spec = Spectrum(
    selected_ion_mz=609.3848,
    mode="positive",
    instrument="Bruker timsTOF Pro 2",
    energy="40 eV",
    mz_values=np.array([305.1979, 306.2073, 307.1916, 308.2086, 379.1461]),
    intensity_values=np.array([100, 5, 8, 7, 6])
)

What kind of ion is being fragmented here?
[2M+H]+
Candidate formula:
C16H24N4O2
Fragment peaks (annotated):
305.1979 C16H25N4O2+
